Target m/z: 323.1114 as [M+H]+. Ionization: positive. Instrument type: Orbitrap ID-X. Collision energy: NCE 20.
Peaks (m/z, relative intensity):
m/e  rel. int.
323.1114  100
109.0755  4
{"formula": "C15H13F3N4O", "smiles": "CCc1nccn1Cc1nc(-c2cccc(C(F)(F)F)c2)no1"}
